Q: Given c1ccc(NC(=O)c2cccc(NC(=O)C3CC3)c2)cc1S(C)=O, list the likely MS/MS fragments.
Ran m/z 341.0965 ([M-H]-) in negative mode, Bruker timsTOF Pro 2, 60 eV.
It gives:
peak_mz height Annotation
134.0249 100
165.9972 41 C7H4NO2S-
150.0021 16 C7H4NOS-
90.0350 14 C6H4N-
138.0014 14 C6H4NOS-
240.0356 8 C13H8N2OS-
224.0599 8
159.0683 7 C10H9NO-
Collision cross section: 195.0
